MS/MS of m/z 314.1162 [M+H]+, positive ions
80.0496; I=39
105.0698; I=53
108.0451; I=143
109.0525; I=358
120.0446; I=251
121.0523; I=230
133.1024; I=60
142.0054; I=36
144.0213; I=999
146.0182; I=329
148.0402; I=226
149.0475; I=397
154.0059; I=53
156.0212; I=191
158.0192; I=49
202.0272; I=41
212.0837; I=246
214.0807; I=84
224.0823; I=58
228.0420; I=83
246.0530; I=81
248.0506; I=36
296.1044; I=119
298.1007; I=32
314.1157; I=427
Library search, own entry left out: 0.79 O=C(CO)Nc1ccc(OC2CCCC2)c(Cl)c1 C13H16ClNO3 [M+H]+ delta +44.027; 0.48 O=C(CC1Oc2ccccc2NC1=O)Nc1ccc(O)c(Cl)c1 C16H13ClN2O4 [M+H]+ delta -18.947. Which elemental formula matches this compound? C15H20ClNO4. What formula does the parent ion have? C15H21ClNO4+. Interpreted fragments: 212.0837 C11H15ClNO+, 156.0212 C7H7ClNO+, 149.0475 C8H7NO2+, 148.0402 C8H6NO2+, 144.0213 C6H7ClNO+, 121.0523 C7H7NO+, 120.0446 C7H6NO+, 108.0451 C6H6NO+. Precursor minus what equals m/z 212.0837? C4H6O3. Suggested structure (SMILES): O=C(COCCO)Nc1ccc(OC2CCCC2)c(Cl)c1. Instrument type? Bruker timsTOF Pro 2. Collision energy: 20/40/60 eV combined. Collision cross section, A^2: 180.4.
